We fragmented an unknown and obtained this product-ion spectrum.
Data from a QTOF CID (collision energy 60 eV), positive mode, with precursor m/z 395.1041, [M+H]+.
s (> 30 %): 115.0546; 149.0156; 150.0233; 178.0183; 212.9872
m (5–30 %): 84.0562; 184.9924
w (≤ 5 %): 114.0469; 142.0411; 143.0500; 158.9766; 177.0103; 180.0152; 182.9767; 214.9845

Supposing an [M+H]+ ion, M works out to 395.1041 - 1.0073 = 394.0968 Da.
Of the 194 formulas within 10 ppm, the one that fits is C18H20Cl2N4O2 (+1.2 ppm, RDBE 10).
The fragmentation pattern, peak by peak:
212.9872 C10H7Cl2O+, loss of C8H14N4O
184.9924 C9H7Cl2+, loss of C9H14N4O2
177.0103 C10H6ClO+, loss of C8H15ClN4O
150.0233 C9H7Cl+, loss of C9H14ClN4O2
149.0156 C9H6Cl+, loss of C9H15ClN4O2
84.0562 C3H6N3+, loss of C15H15Cl2NO2
Cleavage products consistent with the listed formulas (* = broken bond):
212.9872 *CC1=Cc2cc(Cl)cc(Cl)c2OC1
84.0562 *c1nncn1C
Spectrum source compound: COC1CC(c2nncn2C)N(CC2=Cc3cc(Cl)cc(Cl)c3OC2)C1, C18H20Cl2N4O2.
